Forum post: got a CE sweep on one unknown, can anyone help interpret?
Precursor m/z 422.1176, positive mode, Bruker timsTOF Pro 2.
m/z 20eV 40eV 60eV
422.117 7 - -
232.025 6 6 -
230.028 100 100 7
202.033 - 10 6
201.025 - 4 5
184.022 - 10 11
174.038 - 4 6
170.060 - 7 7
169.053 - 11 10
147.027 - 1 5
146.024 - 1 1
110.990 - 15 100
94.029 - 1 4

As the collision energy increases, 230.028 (C12H8NO2S+) gives way to 110.990 (C5H3OS+) as the dominant ion.
{"adduct": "[M+H]+", "fragments": "230.028 C12H8NO2S+, 184.022 C11H6NS+, 110.990 C5H3OS+", "formula": "C22H19N3O4S", "smiles": "CNC(=O)C1CN(C(=O)c2cccc(NC(=O)c3cccs3)c2)c2ccccc2O1"}
